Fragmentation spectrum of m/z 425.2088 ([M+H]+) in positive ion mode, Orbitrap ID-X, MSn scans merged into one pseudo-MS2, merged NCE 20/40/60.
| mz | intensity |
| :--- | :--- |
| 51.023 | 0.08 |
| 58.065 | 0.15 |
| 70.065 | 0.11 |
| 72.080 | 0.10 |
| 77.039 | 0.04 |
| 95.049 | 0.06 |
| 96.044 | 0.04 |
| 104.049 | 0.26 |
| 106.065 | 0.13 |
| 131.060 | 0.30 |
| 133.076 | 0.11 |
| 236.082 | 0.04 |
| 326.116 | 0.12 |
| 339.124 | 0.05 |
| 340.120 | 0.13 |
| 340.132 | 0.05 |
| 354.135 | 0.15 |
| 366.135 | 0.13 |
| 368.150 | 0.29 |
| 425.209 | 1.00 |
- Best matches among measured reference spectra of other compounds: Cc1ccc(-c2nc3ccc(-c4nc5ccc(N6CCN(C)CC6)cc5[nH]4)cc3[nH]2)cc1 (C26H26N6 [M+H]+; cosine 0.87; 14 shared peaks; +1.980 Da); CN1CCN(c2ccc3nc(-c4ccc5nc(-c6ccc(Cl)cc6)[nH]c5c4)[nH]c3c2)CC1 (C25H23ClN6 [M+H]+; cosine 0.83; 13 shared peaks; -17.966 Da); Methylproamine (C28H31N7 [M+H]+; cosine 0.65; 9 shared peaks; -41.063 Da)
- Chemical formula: C25H24N6O
- Hallmark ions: 77.039 = phenyl
- Ring/double-bond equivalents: 17
- Putative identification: meta-Hoechst
- Candidate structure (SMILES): CN1CCN(c2ccc3nc(-c4ccc5nc(-c6cccc(O)c6)[nH]c5c4)[nH]c3c2)CC1
